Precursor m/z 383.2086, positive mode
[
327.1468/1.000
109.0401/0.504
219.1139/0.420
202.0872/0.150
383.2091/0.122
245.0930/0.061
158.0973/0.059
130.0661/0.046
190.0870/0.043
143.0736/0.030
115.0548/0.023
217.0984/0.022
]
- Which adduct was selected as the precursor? [M+H]+
- Molecular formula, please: C21H26N4O3
- Structure, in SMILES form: c1(C(=O)N2CCc3c(cccc3N3CCOC3=O)C2)cnn(C(C)(C)C)c1C
- What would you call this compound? 3-[2-(1-tert-butyl-5-methyl-1H-pyrazole-4-carbonyl)-1,2,3,4-tetrahydroisoquinolin-5-yl]-1,3-oxazolidin-2-one
- Instrument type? Bruker timsTOF Pro 2
- Energy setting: stepped 20/40/60 eV
- CCS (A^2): 193.2
